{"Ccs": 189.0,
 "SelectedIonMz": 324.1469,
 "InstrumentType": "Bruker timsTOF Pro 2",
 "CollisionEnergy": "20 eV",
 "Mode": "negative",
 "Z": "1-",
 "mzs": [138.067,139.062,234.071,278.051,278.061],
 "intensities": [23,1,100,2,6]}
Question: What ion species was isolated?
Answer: [M-H]-
Question: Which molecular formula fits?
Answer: C17H19N5O2
Question: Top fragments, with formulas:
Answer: 138.067 C6H8N3O-
Question: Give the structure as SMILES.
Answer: Cc1nnc2n1CC(C(N)=O)N(C(=O)C1Cc3ccccc3C1)C2
Question: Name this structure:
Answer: 7-(2,3-dihydro-1H-indene-2-carbonyl)-3-methyl-5H,6H,7H,8H-[1,2,4]triazolo[4,3-a]pyrazine-6-carboxamide
